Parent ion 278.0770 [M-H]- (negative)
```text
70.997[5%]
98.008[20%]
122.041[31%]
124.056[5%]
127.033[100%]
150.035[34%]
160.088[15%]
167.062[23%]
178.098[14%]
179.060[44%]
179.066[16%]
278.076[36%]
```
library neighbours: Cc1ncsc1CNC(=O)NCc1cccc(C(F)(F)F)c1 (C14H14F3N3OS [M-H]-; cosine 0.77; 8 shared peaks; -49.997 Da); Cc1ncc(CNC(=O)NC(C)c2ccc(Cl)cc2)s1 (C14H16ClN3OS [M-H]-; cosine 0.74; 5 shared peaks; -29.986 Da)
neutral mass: 279.0842
candidate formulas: C13H14FN3OS (+0.4 ppm), C7H17Cl2F2N5 (+4.9 ppm), C7H16F3N3O3S (-7.8 ppm); 28 CHNOPSFCl formulas within 10 ppm
formula: C13H14FN3OS
fragments: 167.062 C8H8FN2O-; 127.033 C5H7N2S-; 122.041 C7H5FN-
name: 1-[(4-fluorophenyl)methyl]-3-[(4-methyl-1,3-thiazol-5-yl)methyl]urea
smiles: Cc1ncsc1CNC(=O)NCc1ccc(F)cc1
instrument: Bruker timsTOF Pro 2
collision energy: 20 eV
ccs: 166.3
